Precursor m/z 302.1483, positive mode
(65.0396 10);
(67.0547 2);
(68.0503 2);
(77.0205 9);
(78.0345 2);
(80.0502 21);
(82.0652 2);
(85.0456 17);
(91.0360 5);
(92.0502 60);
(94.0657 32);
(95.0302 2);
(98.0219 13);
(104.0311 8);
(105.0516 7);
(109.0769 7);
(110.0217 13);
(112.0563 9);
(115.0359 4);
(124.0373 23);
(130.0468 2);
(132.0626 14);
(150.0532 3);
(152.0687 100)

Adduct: [M+H]+
Neutral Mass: 301.1402
Candidate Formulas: C14H18F3N3O (+2.7 ppm), C8H20FN5O6 (+4.2 ppm), C16H19N3O3 (-5.4 ppm), C17H17F2N3 (+6.5 ppm), C7H15F4N9 (+7.9 ppm); 29 CHNOPSFCl formulas within 10 ppm
Formula: C14H18F3N3O
Precursor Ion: C14H19F3N3O+
Fragments: 152.0687 C6H9F3N+, 132.0626 C6H8F2N+, 124.0373 C4H5F3N+, 110.0217 C3H3F3N+, 98.0219 C2H3F3N+
Smiles: CC(=O)N1CC(NCc2cccnc2)CCC1C(F)(F)F
Instrument: Bruker timsTOF Pro 2
Collision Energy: 60 eV
